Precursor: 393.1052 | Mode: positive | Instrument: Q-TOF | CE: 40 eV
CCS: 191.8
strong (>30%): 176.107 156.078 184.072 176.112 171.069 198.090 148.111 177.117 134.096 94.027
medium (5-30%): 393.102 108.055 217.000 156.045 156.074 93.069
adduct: [M+Na]+
formula: C20H19FN2O2S
smiles: CCN(C(=O)Cn1c(-c2ccccc2F)csc1=O)c1ccccc1C
